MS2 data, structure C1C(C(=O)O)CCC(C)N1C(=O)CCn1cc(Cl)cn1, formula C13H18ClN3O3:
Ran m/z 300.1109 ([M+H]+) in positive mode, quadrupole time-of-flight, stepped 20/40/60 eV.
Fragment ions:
79.0541 (4, C6H7+), 81.0699 (10, C6H9+), 98.0965 (35, C6H12N+), 109.0647 (4, C7H9O+), 126.0915 (38, C7H12NO+), 138.0921 (7, C8H12NO+), 144.1020 (31, C7H14NO2+), 152.1071 (12, C9H14NO+), 157.0167 (83, C6H6ClN2O+), 180.1025 (25, C10H14NO2+), 198.1129 (100, C10H16NO3+), 300.1117 (17, C13H19ClN3O3+)
CCS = 169.8
